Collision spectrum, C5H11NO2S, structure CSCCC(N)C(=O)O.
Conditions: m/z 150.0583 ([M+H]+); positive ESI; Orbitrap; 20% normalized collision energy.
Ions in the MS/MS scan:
**major [over 30%]** 56.0493 [C3H6N+], 61.0104 [C2H5S+], 104.0527 [C4H10NS+], 133.0319 [C5H9O2S+]
**moderate [5 to 30%]** 74.0598 [C3H8NO+], 87.0261 [C4H7S+], 102.0548 [C4H8NO2+], 150.0581 [C5H12NO2S+]
**minor [up to 5%]** 74.0234 [C2H4NO2+], 84.0442 [C4H6NO+], 85.0282 [C4H5O2+]
